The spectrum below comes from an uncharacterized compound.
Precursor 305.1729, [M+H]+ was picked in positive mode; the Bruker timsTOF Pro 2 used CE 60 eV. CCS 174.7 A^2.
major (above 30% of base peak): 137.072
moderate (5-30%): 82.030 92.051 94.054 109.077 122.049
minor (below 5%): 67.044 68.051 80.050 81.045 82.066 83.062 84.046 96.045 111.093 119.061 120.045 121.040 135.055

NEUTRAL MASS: 304.1648
FRAGMENTS: 137.072 C7H9N2O+; 109.077 C6H9N2+; 94.054 C5H6N2+; 92.051 C6H6N+; 83.062 C4H7N2+; 82.066 C5H8N+; 82.030 C4H4NO+
FORMULA: C14H20N6O2
RDBE: 8
SMILES: CCc1nn(C)cc1C(=O)NCC1CCC(c2ncn[nH]2)O1
